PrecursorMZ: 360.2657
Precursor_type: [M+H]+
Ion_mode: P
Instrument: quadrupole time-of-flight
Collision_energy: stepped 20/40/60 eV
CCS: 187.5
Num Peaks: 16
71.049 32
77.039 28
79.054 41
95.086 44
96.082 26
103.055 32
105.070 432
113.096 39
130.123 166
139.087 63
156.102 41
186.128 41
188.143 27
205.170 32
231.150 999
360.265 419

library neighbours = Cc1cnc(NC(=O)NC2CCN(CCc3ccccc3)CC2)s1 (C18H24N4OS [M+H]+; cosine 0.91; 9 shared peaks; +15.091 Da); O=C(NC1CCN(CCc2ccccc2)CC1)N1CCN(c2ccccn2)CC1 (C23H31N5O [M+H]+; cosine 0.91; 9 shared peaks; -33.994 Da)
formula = C21H33N3O2
smiles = CCC1(CO)CCCN1C(=O)NCC1CCN(CCc2ccccc2)C1
name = 2-ethyl-2-(hydroxymethyl)-N-{[1-(2-phenylethyl)pyrrolidin-3-yl]methyl}pyrrolidine-1-carboxamide
